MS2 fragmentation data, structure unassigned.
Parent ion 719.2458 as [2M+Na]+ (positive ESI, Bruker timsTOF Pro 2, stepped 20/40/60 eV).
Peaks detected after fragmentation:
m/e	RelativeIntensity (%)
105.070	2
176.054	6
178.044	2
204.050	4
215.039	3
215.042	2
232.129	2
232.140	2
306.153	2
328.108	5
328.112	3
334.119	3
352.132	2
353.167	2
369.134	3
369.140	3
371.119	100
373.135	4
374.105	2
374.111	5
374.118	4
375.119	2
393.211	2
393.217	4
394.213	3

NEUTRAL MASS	348.1285
PRECURSOR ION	C36H36F4N4NaO6+
FORMULA	C18H18F2N2O3
RDBE	10
GROUPS	amide; alcohol; methoxy; benzene ring; pyridine; pyrrolidine; aryl fluoride
SMILES	O(C)c1cc(C(=O)N2CC(O)CC2c2cc(F)ccc2F)cc(C)n1
